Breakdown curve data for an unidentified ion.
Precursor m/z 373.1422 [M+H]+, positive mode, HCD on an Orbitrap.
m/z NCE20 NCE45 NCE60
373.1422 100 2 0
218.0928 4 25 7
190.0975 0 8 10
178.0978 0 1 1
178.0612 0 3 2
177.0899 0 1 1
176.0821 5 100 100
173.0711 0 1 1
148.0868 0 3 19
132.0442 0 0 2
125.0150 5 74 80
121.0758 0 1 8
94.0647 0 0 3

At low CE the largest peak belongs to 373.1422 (C19H22ClN4O2+); by high CE, 176.0821 (C9H10N3O+) is largest.
Which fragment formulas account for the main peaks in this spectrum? 218.0928 C11H12N3O2+, 176.0821 C9H10N3O+, 148.0868 C8H10N3+, 125.0150 C7H6Cl+
Composition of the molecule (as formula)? C19H21ClN4O2
Any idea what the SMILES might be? Cc1nc2cc(=O)[nH]n2c(C)c1CCC(=O)N(C)Cc1ccc(Cl)cc1
